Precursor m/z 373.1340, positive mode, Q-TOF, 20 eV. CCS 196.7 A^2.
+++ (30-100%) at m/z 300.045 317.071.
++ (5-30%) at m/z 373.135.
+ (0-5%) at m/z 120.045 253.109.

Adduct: [M+H]+. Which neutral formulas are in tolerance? C11H26ClN6O2PS (+0.8 ppm), C18H20N4O3S (+3.0 ppm), C16H22F2N4S2 (+3.6 ppm), C12H21N8O2PS (+5.8 ppm); 113 CHNOPSFCl formulas within 10 ppm. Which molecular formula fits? C18H20N4O3S. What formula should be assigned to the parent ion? C18H21N4O3S+. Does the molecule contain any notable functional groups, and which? amide; aniline nitrogen; sulfonamide; benzene ring; pyridine. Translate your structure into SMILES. CC(C)(C)NC(=O)c1ccc(NS(=O)(=O)c2c[nH]c3ncccc23)cc1.
